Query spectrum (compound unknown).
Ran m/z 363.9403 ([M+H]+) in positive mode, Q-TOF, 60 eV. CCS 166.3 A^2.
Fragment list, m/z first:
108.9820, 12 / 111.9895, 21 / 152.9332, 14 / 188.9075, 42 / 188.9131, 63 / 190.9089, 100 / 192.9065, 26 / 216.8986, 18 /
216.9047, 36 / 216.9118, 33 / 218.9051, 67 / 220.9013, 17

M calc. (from [M+H]+): 363.9403 - 1.0073 = 362.9330 Da
Allowing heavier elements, C12H11BrClNO3S fits at -0.4 ppm (RDBE 7).
Taking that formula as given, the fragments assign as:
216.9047 C7H3BrClO+, loss of C5H9NO2S
188.9075 C6H3BrCl+, loss of C6H9NO3S
152.9332 C6H2Br+, loss of C6H10ClNO3S
108.9820 C6H2Cl+, loss of C6H10BrNO3S
So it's O=C(NC1(C(=O)O)CCSC1)c1ccc(Br)cc1Cl, which fits C12H11BrClNO3S.
